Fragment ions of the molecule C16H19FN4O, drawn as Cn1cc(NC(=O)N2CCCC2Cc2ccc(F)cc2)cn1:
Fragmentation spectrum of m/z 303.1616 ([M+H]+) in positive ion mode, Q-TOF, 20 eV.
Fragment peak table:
{moz: 303.162 y: 1000 annotation: C16H20FN4O+; moz: 124.052 y: 763 annotation: C5H6N3O+; moz: 180.119 y: 676 annotation: C11H15FN+; moz: 206.098 y: 111 annotation: C12H13FNO+; moz: 109.046 y: 31 annotation: C7H6F+; moz: 163.093 y: 24 annotation: C11H12F+}
Ion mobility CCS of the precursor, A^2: 168.1
